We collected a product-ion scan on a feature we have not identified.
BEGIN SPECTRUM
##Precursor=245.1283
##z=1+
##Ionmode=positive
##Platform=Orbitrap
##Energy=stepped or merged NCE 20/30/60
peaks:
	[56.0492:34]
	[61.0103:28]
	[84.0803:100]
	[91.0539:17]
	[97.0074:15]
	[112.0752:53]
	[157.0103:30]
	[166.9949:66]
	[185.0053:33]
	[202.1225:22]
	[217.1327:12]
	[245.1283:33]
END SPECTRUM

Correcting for [M+H-H2O]+, the parent compound comes out at 245.1283 + 17.0033 = 262.1316 Da.
5 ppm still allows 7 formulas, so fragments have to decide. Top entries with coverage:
C14H18N2O3 -0.6 ppm, 62%
C8H19N6O2P +3.3 ppm, 53%
C11H19FN2O4 -4.9 ppm, 50%
The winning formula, C14H18N2O3, shows a -0.6 ppm deviation and RDBE 7.
Annotated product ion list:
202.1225 C13H16NO+, loss of isocyanic acid (CHNO)
112.0752 C6H10NO+, loss of C8H7NO
91.0539 C7H7+, loss of C7H10N2O2
84.0803 C5H10N+, loss of C9H7NO2; tetrahydropyridinium (piperidine type)
56.0492 C3H6N+, loss of C11H11NO2
Result: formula C14H18N2O3, SMILES Cc1cccc(NC(=O)N2CCCC(C(=O)O)C2)c1
